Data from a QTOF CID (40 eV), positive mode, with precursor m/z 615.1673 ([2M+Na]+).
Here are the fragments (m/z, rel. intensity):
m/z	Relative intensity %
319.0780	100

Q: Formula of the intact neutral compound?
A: C13H11F3N4O
Q: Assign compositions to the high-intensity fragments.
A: 319.0780 C13H11F3N4NaO+
